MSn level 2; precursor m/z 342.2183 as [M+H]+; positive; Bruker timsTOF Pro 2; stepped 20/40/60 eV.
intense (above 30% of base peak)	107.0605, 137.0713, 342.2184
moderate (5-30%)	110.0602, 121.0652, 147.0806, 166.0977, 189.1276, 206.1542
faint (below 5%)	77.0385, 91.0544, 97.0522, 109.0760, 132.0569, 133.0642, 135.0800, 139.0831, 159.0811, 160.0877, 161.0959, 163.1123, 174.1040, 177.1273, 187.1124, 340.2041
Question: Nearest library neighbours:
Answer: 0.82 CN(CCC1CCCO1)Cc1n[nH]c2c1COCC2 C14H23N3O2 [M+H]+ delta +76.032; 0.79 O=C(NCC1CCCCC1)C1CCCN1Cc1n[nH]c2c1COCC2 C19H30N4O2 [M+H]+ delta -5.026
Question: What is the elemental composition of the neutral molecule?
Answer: C20H27N3O2
Question: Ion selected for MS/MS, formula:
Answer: C20H28N3O2+
Question: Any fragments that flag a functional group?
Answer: 91.0544 = benzyl/tropylium
Question: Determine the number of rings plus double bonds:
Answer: 9
Question: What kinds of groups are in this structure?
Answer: methoxy, tertiary amine, benzene ring, pyrrolidine, pyrazole
Question: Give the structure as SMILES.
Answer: C1CN(Cc2n[nH]c3c2COCC3)C(C)(C)C1c1cccc(OC)c1
